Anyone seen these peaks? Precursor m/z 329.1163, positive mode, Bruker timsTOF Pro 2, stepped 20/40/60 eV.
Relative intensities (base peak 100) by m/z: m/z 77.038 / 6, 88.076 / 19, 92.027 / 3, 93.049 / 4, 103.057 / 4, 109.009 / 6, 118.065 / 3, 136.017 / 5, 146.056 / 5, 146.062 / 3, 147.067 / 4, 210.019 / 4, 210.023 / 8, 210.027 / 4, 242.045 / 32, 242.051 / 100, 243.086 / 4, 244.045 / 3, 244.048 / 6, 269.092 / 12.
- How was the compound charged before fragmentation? [M+H]+
- Chemical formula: C14H20N2O5S
- Please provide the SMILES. COC(C)C(=O)Nc1ccccc1S(=O)(=O)N1CCOCC1
